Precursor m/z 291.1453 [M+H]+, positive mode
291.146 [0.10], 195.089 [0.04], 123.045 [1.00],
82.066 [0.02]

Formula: C14H18N4O3
Fragments: 195.089 C8H11N4O2+; 123.045 C7H7O2+
Smiles: Cc1cc(C(=O)N2CCC(O)(Cn3ccnn3)C2)c(C)o1
Instrument: Bruker timsTOF Pro 2
Collision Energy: 20 eV
Ccs: 164.4
